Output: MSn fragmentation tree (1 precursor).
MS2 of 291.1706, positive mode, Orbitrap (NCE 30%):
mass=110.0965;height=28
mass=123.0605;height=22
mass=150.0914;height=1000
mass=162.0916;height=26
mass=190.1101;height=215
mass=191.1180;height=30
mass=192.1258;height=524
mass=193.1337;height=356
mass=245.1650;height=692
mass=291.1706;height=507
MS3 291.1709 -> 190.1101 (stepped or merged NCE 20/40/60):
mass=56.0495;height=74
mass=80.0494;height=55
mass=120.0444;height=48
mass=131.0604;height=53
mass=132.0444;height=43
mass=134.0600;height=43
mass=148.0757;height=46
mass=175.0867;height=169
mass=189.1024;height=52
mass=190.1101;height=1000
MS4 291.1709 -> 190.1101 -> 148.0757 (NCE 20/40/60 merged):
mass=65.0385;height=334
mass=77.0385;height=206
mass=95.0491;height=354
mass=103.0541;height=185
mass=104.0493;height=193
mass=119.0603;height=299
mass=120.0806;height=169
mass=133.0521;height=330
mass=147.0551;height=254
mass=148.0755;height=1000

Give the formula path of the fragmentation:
C16H23N2O3+ -(C5H9O2)-> C11H14N2O+ -(C2H4N)-> C9H10NO+
- What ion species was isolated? [M+H]+
- Predicted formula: C16H22N2O3
- Deduced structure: COc1ccccc1N1CCN(C(C(=O)O)C2CC2)CC1
